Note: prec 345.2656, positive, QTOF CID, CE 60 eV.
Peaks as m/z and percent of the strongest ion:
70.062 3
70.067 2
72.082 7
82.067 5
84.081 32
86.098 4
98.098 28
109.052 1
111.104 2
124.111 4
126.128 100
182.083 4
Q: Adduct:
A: [M+H]+
Q: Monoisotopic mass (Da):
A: 344.2576
Q: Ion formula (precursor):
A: C20H33N4O+
Q: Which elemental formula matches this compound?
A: C20H32N4O
Q: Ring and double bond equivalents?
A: 7
Q: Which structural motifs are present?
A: amide, tertiary amine, pyridine, piperidine, piperazine
Q: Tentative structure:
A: CCCN1CCC(N2CCN(C(=O)CCc3cccnc3)CC2)CC1
